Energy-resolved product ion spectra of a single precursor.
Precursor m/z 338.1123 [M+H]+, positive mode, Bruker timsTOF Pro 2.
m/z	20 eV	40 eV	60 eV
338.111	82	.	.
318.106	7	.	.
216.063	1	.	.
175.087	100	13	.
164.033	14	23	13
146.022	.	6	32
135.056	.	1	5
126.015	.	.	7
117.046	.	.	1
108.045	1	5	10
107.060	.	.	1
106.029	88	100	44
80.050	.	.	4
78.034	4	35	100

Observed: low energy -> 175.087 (C10H11N2O+) base peak; high energy -> 78.034 (C5H4N+) base peak.
{"fragments": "175.087 C10H11N2O+; 164.033 C6H5F3NO+; 146.022 C6H3F3N+; 108.045 C6H6NO+; 106.029 C6H4NO+; 78.034 C5H4N+", "formula": "C16H14F3N3O2", "smiles": "C1CC(Oc2ccc(C(F)(F)F)cn2)CN1C(=O)c1cccnc1"}
